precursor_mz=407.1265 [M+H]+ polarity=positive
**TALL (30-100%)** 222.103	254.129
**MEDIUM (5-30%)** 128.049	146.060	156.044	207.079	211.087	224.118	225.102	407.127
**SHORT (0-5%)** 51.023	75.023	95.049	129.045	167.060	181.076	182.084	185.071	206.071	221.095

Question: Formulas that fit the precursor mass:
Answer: C21H27O2PS2 (+0.5 ppm), C22H19ClN4O2 (-1.1 ppm), C19H19F5O4 (-2.8 ppm); 94 CHNOPSFCl formulas within 5 ppm
Question: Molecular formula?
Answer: C22H19ClN4O2
Question: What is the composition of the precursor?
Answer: C22H20ClN4O2+
Question: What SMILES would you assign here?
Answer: CN(C(=O)c1ccc2ncccc2c1)C1CN(Cc2noc3ccc(Cl)cc23)C1
Question: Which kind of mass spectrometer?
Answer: Orbitrap ID-X, MSn scans merged into one pseudo-MS2
Question: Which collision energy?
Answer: merged NCE 20/40/45/60
